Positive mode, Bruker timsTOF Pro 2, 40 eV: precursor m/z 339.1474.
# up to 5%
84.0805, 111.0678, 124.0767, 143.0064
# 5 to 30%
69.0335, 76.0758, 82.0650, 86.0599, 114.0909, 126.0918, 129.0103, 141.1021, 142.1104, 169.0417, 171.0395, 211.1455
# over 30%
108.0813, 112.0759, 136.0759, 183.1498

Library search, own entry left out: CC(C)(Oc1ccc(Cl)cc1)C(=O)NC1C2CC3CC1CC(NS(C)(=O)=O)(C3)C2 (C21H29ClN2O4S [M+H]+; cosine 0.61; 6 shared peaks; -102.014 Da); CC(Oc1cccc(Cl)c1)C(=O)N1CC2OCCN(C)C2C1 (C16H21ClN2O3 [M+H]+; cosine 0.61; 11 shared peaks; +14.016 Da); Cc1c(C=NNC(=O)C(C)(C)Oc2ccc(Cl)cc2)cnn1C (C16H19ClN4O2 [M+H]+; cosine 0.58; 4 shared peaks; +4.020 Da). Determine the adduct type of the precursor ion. [M+H]+. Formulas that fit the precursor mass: C17H23ClN2O3 (+1.2 ppm), C18H18F4N2 (-1.4 ppm), C12H23FN4O4S (-6.7 ppm), C10H22N6O5S (+8.5 ppm); 52 CHNOPSFCl formulas within 10 ppm. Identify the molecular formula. C17H23ClN2O3. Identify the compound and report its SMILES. CN1CCOC2CN(C(=O)C(C)(C)Oc3ccc(Cl)cc3)CC21. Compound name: 1-[(4aS,7aR)-4-methyl-octahydropyrrolo[3,4-b][1,4]oxazin-6-yl]-2-(4-chlorophenoxy)-2-methylpropan-1-one.
